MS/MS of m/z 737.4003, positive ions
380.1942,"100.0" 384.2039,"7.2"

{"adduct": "[2M+Na]+", "neutral_mass": "357.2052", "formula": "C20H27N3O3", "precursor_ion": "C40H54N6NaO6+", "fragments": "380.1942 C20H27N3NaO3+", "instrument": "Bruker timsTOF Pro 2", "collision_energy": "60 eV", "ccs": "273.3"}
